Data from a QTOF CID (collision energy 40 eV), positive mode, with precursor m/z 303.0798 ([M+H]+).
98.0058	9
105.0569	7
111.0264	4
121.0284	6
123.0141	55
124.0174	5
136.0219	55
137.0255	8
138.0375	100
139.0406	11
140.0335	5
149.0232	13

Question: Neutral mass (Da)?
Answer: 302.0725
Question: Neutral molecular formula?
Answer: C15H14N2O3S
Question: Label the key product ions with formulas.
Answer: 149.0232 C8H5O3+; 138.0375 C7H8NS+; 136.0219 C7H6NS+; 123.0141 C6H5NS+; 121.0284 C7H5O2+; 105.0569 C7H7N+; 98.0058 C4H4NS+
Question: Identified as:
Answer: 3-{[cyclopropyl(1,3-thiazol-2-yl)methyl]carbamoyl}benzoic acid
Question: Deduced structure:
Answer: O=C(O)c1cccc(C(=O)NC(c2nccs2)C2CC2)c1
